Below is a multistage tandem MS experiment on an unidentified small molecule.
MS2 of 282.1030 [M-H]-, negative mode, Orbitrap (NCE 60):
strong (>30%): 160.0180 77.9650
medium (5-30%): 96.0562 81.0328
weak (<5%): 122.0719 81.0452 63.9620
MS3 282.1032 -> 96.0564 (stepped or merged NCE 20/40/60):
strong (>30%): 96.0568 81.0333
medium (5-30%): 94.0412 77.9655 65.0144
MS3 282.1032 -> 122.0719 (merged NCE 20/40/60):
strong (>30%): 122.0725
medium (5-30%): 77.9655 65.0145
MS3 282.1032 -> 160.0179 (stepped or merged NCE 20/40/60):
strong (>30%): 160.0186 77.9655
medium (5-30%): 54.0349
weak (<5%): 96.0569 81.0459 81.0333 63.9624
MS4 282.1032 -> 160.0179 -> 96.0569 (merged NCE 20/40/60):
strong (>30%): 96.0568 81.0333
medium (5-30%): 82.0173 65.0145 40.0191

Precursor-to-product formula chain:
C11H16N5O2S- -(C5H8N2O2S)-> C6H8N3-
C11H16N5O2S- -(C7H10N2)-> C4H6N3O2S-
Molecular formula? C11H17N5O2S. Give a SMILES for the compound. Cc1nn(C)c(C)c1CNS(=O)(=O)c1ccnn1C.
